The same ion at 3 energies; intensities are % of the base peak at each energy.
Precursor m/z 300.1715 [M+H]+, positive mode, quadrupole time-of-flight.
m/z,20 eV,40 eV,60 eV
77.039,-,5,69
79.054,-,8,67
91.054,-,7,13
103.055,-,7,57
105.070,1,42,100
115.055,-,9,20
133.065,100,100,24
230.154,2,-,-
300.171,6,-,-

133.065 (C9H9O+) dominates at low energy and 105.070 (C8H9+) at high energy.
formula: C17H21N3O2
smiles: CCc1ccccc1C(=O)N1CCCCCC1c1ncon1
